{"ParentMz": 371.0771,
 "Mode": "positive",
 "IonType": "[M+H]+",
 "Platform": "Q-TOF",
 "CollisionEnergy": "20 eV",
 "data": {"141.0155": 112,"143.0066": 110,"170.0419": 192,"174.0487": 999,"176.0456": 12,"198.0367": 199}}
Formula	C17H14ClF3N2O2
Smiles	Fc1cc(F)ccc1C(=O)NCC(=O)N(C)Cc1c(F)cccc1Cl
